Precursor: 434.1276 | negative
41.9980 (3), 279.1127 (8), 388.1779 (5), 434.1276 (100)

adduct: [M-H]-
neutral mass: 435.1350
candidate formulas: C16H32Cl2FN3OS2 (+0.2 ppm), C24H22ClN3O3 (-0.2 ppm), C13H29N3O9S2 (+0.8 ppm), C22H21N5O3S (-3.8 ppm), C22H27ClNO4P (-4.0 ppm); 104 CHNOPSFCl formulas within 5 ppm
formula: C24H22ClN3O3
precursor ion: C24H21ClN3O3-
fragments: 279.1127 C17H15N2O2-, 41.9980 CNO-
groups: amide; benzene ring; aryl chloride
smiles: Cc1ccc(C(=O)Nc2ccc(C(=O)NCCNC(=O)c3ccccc3Cl)cc2)cc1
instrument: Orbitrap ID-X
collision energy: NCE 20%
